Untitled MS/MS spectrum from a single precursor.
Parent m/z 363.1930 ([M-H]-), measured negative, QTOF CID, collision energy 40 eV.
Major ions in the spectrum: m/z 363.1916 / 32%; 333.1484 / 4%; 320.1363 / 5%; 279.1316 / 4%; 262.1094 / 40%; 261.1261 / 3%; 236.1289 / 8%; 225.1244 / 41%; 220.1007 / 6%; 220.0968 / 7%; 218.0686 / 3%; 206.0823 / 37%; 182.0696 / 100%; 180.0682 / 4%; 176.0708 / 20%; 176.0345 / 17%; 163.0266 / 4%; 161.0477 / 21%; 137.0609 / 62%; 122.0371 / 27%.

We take [M-H]-, so the intact neutral weighs 363.1930 + 1.0073 = 364.2003 Da.
The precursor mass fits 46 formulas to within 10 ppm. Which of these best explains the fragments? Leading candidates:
C19H28N2O5 +1.2 ppm, 96%
C17H30F2N2O2S +1.8 ppm, 86%
C17H25FN6O2 -5.6 ppm, 88%
C12H28F4N6S -8.1 ppm, 82%
C15H24N8O3 +8.6 ppm, 88%
Final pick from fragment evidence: C19H28N2O5, at +1.2 ppm, RDBE 7.
Main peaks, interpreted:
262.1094 C14H16NO4-, loss of C5H11NO
225.1244 C11H17N2O3-, loss of C8H10O2
206.0823 C11H12NO3-, loss of C8H15NO2
182.0696 C8H10N2O3-, loss of C11H17O2
176.0708 C10H10NO2-, loss of C9H17NO3
137.0609 C8H9O2-, loss of C11H18N2O3
122.0371 C7H6O2-, loss of C12H21N2O3
Substructure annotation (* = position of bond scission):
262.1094 *C(=O)C(NC(=O)c1cc(OC)cc(OC)c1)C(C)C
225.1244 *C(=O)NC(C(=O)NCC1CCCO1)C(C)C
182.0696 *C(=O)NC(*)C(=O)NCC1CCCO1
137.0609 *c1cc(OC)cc(OC)c1
The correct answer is 2-[(3,5-dimethoxyphenyl)formamido]-3-methyl-N-[(oxolan-2-yl)methyl]butanamide, C19H28N2O5, SMILES COc1cc(OC)cc(C(=O)NC(C(=O)NCC2CCCO2)C(C)C)c1.
